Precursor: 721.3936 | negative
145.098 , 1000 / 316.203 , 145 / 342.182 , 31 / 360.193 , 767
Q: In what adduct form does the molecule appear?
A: [2M-H]-
Q: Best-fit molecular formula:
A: C19H27N3O4
Q: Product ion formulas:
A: 360.193 C19H26N3O4-, 342.182 C19H24N3O3-, 316.203 C18H26N3O2-, 145.098 C6H13N2O2-
Q: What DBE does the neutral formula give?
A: 8
Q: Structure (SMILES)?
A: CN(C)CCN(CC(=O)O)C(=O)C1CCN(c2ccc(C)c(C)c2)C1=O
Q: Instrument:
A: Bruker timsTOF Pro 2
Q: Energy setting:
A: 40 eV
Q: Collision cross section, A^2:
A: 272.7
